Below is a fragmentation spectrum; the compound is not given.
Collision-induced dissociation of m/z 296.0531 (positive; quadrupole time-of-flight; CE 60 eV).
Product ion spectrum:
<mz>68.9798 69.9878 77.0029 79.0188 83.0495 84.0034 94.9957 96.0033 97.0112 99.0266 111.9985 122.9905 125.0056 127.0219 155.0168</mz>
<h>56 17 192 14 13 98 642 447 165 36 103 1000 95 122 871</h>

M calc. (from [M+H]+): 296.0531 - 1.0073 = 295.0458 Da
Of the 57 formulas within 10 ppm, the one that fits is C12H13N3O2S2 (+3.1 ppm, RDBE 8).
Subformula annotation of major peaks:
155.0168 C7H7O2S+, loss of C5H7N3S
122.9905 C6H3OS+, loss of C6H11N3OS
97.0112 C5H5S+, loss of C7H9N3O2S
96.0033 C5H4S+, loss of C7H10N3O2S
94.9957 C5H3S+, loss of C7H11N3O2S
Product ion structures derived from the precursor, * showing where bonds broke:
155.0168 *Cc1csc(C(=O)OC)c1
122.9905 *Cc1csc(C(*)=O)c1
97.0112 *Cc1csc(*)c1
96.0033 *Cc1csc(*)c1
The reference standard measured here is methyl 4-{[(5-cyclopropyl-4H-1,2,4-triazol-3-yl)sulfanyl]methyl}thiophene-2-carboxylate, C12H13N3O2S2, COC(=O)c1cc(CSc2nnc(C3CC3)[nH]2)cs1.
